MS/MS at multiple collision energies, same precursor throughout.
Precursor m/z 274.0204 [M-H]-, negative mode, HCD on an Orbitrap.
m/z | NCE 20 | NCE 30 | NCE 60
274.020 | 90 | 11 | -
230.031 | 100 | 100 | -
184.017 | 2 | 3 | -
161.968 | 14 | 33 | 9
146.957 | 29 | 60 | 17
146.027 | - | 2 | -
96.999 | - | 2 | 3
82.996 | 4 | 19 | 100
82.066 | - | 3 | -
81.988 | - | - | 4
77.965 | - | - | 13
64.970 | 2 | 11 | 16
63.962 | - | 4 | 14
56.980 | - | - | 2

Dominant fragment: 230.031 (C9H12NO2S2-) at low energy, 82.996 (C4H3S-) at high energy.
fragments: 230.031 C9H12NO2S2-; 161.968 C4H4NO2S2-; 146.957 C4H3O2S2-; 82.996 C4H3S-; 77.965 NO2S-; 64.970 HO2S-; 63.962 O2S-
formula: C10H13NO4S2
smiles: C(=O)(O)C1CCN(S(=O)(=O)c2cccs2)CC1
